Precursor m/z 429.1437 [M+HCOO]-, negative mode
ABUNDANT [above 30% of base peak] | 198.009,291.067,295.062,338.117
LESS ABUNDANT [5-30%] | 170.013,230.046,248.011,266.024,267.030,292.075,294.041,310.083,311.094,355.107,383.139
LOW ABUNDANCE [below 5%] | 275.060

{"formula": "C18H25ClN2O5", "neutral_losses": "CH2O2 (formic acid from the adduct) to 383.139", "groups": "amide; alcohol; benzene ring; piperidine; aryl chloride", "smiles": "CCCOc1c(Cl)cc(C(=O)N2CCCC(O)(C(N)=O)C2)cc1OCC", "instrument": "Bruker timsTOF Pro 2", "collision_energy": "40 eV", "ccs": "199.3"}
